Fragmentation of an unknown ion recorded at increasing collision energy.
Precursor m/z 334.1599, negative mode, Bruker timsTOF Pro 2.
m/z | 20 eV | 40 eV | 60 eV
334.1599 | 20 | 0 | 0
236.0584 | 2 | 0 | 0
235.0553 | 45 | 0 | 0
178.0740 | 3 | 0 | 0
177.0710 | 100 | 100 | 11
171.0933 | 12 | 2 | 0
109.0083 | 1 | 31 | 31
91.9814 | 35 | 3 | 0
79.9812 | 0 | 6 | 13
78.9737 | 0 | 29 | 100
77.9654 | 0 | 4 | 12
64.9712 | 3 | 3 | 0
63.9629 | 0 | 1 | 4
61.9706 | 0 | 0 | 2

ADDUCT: [M-H]-
FRAGMENTS: 235.0553 C11H11N2O2S-; 171.0933 C11H11N2-; 109.0083 C9H-; 91.9814 CH2NO2S-; 79.9812 H2NO2S-; 78.9737 HNO2S-; 77.9654 NO2S-
FORMULA: C17H25N3O2S
SMILES: c1(C)cccc2[nH]cc(CCNS(=O)(=O)N(C)C(C)C3CC3)c12
NAME: (1-cyclopropylethyl)(methyl){[2-(4-methyl-1H-indol-3-yl)ethyl]sulfamoyl}amine
